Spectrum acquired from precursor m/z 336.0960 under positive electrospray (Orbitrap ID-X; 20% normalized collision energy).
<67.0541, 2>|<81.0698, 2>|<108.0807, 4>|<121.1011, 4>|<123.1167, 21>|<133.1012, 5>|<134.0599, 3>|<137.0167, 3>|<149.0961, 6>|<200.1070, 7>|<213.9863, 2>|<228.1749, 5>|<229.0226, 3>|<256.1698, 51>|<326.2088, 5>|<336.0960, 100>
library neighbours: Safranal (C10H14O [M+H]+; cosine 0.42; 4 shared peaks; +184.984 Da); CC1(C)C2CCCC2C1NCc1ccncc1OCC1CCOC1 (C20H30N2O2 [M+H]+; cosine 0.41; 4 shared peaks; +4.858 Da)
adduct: [M+H]+
formula: C17H22BrNO
fragments: 256.1698 C17H22NO+, 228.1749 C16H22N+, 200.1070 C13H14NO+, 149.0961 C10H13O+, 133.1012 C10H13+, 123.1167 C9H15+, 121.1011 C9H13+, 108.0807 C7H10N+
neutral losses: BrH (hydrogen bromide) to 256.1698
rdbe: 7
groups: amide; benzene ring
smiles: Cc1cccc(NC(=O)C23CCC(C)(C2Br)C3(C)C)c1
name: 6-bromo-4,5,5-trimethyl-N-(3-methylphenyl)bicyclo[2.1.1]hexane-1-carboxamide
